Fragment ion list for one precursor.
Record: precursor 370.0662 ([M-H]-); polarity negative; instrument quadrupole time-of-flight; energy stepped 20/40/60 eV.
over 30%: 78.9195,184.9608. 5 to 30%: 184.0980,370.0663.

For [M-H]- the neutral molecule weighs 370.0662 + 1.0073 = 371.0735.
The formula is C16H22BrNO4 (+0.7 ppm, RDBE 6).
With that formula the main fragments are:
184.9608 C7H6BrO-, loss of C9H15NO3
184.0980 C9H14NO3-, loss of C7H7BrO
78.9195 Br-, loss of C16H21NO4; bromide
Suggested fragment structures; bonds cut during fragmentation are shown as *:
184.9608 *Oc1ccc(C)cc1Br
184.0980 *C(C)C(=O)NC(CC(C)C)C(=O)O
Hit: (2R)-2-[2-(2-bromo-4-methylphenoxy)propanamido]-4-methylpentanoic acid, C16H22BrNO4, Brc1cc(C)ccc1OC(C)C(=O)NC(CC(C)C)C(=O)O
